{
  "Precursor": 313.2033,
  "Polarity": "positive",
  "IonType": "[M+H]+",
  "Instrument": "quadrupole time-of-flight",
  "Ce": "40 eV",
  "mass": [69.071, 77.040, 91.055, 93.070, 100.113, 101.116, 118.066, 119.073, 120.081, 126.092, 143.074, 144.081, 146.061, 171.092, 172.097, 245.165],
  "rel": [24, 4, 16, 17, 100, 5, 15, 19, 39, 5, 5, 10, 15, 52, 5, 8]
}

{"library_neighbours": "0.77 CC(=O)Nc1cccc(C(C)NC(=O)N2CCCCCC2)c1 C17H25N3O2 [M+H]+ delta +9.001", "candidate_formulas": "C18H24N4O (+3.2 ppm), C14H29FO6 (+3.9 ppm), C18H32S2 (+4.7 ppm), C10H28N6O3S (+5.3 ppm), C13H30FN2O3P (-5.7 ppm); 18 CHNOPSFCl formulas within 10 ppm", "formula": "C18H24N4O", "fragments": "171.092 C11H11N2+, 120.081 C8H10N+, 119.073 C8H9N+, 100.113 C6H14N+, 69.071 C5H9+", "diagnostic_ions": "91.055 = benzyl/tropylium, 77.040 = phenyl", "smiles": "CN(CC1CCC1)C(=O)NCc1ccc(Cn2cccn2)cc1"}
